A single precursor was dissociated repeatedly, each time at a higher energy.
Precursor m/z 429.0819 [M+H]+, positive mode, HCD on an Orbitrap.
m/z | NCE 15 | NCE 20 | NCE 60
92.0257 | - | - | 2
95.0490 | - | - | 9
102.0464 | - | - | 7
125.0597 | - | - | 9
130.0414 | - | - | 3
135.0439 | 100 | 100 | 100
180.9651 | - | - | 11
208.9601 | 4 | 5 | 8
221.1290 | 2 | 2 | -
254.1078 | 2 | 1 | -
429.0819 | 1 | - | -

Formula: C21H21BrN2O3
Smiles: COc1ccc(C(=O)N2CCN(C(=O)C=Cc3ccc(Br)cc3)CC2)cc1
